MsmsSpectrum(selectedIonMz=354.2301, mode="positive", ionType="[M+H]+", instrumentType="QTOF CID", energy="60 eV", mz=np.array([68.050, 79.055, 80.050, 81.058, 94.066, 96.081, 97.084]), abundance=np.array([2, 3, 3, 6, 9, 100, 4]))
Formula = C20H27N5O
Smiles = CC1Cc2ccccc2N1C(=O)CN1CCC(c2nncn2CC)CC1
